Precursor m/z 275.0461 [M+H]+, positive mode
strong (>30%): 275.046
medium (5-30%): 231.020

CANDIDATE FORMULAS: C11H9F3N2OS (+0.2 ppm), C9H11F4O3P (+2.3 ppm), C7H8FN6O3P (+3.2 ppm); 25 CHNOPSFCl formulas within 5 ppm
FORMULA: C11H9F3N2OS
FRAGMENTS: 231.020 C9H6F3N2S+
GROUPS: alcohol; benzene ring; thiazole; trifluoromethyl
SMILES: OC1CN(c2nc3cc(C(F)(F)F)ccc3s2)C1
INSTRUMENT: Orbitrap ID-X
COLLISION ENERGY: NCE 20
